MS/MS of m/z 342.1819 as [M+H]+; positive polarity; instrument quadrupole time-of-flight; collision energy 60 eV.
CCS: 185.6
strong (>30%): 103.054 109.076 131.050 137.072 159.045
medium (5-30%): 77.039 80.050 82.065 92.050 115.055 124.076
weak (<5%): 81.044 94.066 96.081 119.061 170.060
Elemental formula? C19H23N3O3
Name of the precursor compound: (4aR,7aS)-1-{3-[(dimethylamino)methyl]-1-benzofuran-2-carbonyl}-octahydro-1H-pyrrolo[3,4-b]pyridin-5-one
Enter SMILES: CN(C)Cc1c(C(=O)N2CCCC3C(=O)NCC32)oc2ccccc12
